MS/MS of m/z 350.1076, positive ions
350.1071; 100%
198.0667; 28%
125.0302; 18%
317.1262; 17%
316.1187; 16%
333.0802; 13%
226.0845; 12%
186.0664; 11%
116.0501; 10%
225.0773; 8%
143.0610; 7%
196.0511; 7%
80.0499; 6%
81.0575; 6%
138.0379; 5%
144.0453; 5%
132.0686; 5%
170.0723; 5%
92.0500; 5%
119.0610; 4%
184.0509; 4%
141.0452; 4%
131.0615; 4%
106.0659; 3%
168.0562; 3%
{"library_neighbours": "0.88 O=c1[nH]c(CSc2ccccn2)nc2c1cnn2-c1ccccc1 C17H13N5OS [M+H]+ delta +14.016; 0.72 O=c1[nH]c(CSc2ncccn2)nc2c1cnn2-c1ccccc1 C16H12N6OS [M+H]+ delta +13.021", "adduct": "[M+H]+", "neutral_mass": "349.0997", "formula": "C18H15N5OS", "neutral_losses": "H3N (ammonia) to 333.0802", "groups": "thioether; benzene ring; pyridine; pyrazole; pyrimidine", "smiles": "Cc1ccc(SCc2nc3c(cnn3-c3ccccc3)c(=O)[nH]2)nc1", "instrument": "Bruker timsTOF Pro 2", "collision_energy": "stepped 20/40/60 eV", "ccs": "174.3"}
